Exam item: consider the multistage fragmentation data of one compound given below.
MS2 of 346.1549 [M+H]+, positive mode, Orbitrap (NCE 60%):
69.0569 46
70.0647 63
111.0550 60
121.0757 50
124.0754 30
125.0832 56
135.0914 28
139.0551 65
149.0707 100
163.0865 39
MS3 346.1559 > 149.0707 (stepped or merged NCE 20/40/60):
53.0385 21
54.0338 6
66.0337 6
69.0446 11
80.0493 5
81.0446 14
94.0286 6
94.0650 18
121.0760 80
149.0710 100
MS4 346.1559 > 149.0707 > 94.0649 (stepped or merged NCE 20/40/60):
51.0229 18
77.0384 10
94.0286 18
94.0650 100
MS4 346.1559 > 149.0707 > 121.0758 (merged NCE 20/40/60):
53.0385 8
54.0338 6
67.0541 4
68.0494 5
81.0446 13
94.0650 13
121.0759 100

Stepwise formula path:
C18H21FN3O3+ -(C10H12FNO2)-> C8H9N2O+ -(C2HNO)-> C6H8N+
C18H21FN3O3+ -(C10H12FNO2)-> C8H9N2O+ -(CO)-> C7H9N2+
FORMULA	C18H20FN3O3
SMILES	Cc1ccc(=O)n(CC2CN(C(=O)C(C)Oc3ccccc3F)C2)n1
